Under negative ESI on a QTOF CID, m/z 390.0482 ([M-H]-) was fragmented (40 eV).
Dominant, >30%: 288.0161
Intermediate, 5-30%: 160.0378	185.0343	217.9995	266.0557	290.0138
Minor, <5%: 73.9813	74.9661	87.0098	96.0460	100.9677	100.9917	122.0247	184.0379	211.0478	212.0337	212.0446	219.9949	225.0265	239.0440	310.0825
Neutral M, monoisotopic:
391.0547
So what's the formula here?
C15H13ClF3N3O4
Precursor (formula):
C15H12ClF3N3O4-
What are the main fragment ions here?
288.0161 C11H6ClF3N3O-, 239.0440 C11H6F3N2O-, 87.0098 C3H3O3-
SMILES:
CC(O)(CNc1cnn(-c2cccc(C(F)(F)F)c2)c(=O)c1Cl)C(=O)O
